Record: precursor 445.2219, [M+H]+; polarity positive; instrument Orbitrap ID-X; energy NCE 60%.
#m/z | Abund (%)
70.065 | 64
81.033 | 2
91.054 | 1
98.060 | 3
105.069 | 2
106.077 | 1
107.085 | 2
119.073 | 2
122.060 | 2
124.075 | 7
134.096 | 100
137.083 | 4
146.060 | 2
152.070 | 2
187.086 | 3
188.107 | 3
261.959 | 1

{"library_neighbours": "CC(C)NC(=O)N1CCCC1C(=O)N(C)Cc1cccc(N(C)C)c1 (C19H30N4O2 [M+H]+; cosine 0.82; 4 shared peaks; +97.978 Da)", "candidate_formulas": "C20H39Cl2FN2OS (+0.5 ppm), C26H28N4O3 (-3.4 ppm), C19H37ClO9 (+4.5 ppm); 74 CHNOPSFCl formulas within 5 ppm", "formula": "C26H28N4O3", "fragments": "188.107 C12H14NO+; 187.086 C11H11N2O+; 134.096 C9H12N+; 124.075 C7H10NO+; 70.065 C4H8N+", "smiles": "Cc1ccc(-c2noc(C3CCCN3C(=O)C3CC(=O)N(c4ccc(C)c(C)c4)C3)n2)cc1", "name": "1-(3,4-DIMETHYLPHENYL)-4-{2-[3-(4-METHYLPHENYL)-1,2,4-OXADIAZOL-5-YL]PYRROLIDINE-1-CARBONYL}PYRROLIDIN-2-ONE"}
